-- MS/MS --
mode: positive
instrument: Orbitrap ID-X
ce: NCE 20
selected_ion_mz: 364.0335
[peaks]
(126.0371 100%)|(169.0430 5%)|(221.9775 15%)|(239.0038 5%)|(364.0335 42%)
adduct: [M+H]+
formula: C16H14ClN3OS2
precursor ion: C16H15ClN3OS2+
fragments: 239.0038 C10H8ClN2OS+, 221.9775 C10H5ClNOS+, 126.0371 C6H8NS+
smiles: Cc1csc(CCNC(=O)c2sc(Cl)nc2-c2ccccc2)n1
